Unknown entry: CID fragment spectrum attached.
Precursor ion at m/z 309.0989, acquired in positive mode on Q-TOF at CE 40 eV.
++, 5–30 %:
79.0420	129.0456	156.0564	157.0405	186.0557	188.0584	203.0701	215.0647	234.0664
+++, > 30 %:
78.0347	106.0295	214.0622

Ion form [M+H]+; neutral M computed as 309.0989 - 1.0073 = 308.0916.
10 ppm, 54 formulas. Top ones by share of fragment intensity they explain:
C13H13FN4O4 -1.5 ppm, 98%
C16H12N4O3 +2.2 ppm, 98%
C14H17N2O4P -3.1 ppm, 100%
C11H13ClN8O +5.0 ppm, 98%
C10H13N8O2P +5.6 ppm, 98%
Tie-break: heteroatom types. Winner C16H12N4O3 (+2.2 ppm, RDBE 13); runner-up C14H17N2O4P needs more element kinds.
Proposed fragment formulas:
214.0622 C11H8N3O2+, loss of C5H5NO
188.0584 C10H8N2O2+, loss of C6H5N2O
157.0405 C9H5N2O+, loss of C7H8N2O2
156.0564 C9H6N3+, loss of C7H7NO3
129.0456 C8H5N2+, loss of C8H8N2O3
106.0295 C6H4NO+, loss of C10H9N3O2
78.0347 C5H4N+, loss of C11H9N3O3
Fragment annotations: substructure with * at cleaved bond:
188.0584 *c1[nH]ncc1-c1ccc2c(c1)OCO2
106.0295 *C(=O)c1cccnc1
78.0347 *c1cccnc1
Spectrum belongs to N-[4-(1,3-dioxaindan-5-yl)-1H-pyrazol-5-yl]pyridine-3-carboxamide (C16H12N4O3); structure given as O=C(Nc1[nH]ncc1-c1ccc2c(c1)OCO2)c1cccnc1.
